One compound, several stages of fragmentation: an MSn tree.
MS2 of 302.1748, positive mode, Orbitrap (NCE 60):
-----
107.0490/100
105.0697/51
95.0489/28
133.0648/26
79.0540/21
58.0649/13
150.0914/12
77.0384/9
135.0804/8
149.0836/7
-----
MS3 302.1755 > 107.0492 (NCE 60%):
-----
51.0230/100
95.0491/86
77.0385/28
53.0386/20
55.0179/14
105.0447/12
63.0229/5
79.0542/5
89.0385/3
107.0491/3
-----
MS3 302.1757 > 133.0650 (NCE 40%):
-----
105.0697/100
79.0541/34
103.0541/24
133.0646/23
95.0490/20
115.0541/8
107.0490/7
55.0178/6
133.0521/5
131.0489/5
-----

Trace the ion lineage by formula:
C18H24NO3+ -(C11H17NO2)-> C7H7O+
C18H24NO3+ -(C9H15NO2)-> C9H9O+
{"adduct": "[M+H]+", "formula": "C18H23NO3", "class": "Phenylpropanes", "name": "isoxsuprine", "smiles": "CC(COc1ccccc1)NC(C)C(O)c1ccc(O)cc1"}
